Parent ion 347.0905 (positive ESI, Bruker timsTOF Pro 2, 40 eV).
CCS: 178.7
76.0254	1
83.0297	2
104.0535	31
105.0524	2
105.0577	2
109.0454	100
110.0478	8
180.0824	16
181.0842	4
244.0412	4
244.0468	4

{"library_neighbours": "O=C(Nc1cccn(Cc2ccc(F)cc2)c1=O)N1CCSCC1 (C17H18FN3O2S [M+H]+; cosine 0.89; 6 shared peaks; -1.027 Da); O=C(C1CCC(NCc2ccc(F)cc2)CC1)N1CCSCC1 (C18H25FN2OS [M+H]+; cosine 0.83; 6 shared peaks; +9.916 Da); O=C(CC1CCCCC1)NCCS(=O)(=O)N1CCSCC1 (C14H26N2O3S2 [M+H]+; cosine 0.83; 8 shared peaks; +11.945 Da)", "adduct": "[M+H]+", "candidate_formulas": "C10H16F2N2O9 (+2.4 ppm), C14H19FN2O3S2 (+3.2 ppm), C13H21ClF2O4S (+4.4 ppm), C12H21F2O5PS (+4.9 ppm), C11H17F3N2O5S (+6.3 ppm); 106 CHNOPSFCl formulas within 10 ppm", "formula": "C14H19FN2O3S2", "smiles": "C(CNC(=O)Cc1ccc(F)cc1)S(=O)(=O)N1CCSCC1", "name": "2-(4-fluorophenyl)-N-[2-(thiomorpholine-4-sulfonyl)ethyl]acetamide"}
